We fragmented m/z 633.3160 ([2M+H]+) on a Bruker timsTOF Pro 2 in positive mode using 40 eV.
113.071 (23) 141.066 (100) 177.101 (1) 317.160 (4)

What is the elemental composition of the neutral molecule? C16H20N4O3. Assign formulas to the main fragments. 317.160 C16H21N4O3+, 141.066 C6H9N2O2+, 113.071 C5H9N2O+. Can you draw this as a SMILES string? CN1CCc2ccc(NC(=O)CN3CCCNC3=O)cc2C1=O. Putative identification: N-(2-methyl-1-oxo-1,2,3,4-tetrahydroisoquinolin-7-yl)-2-(2-oxo-1,3-diazinan-1-yl)acetamide.
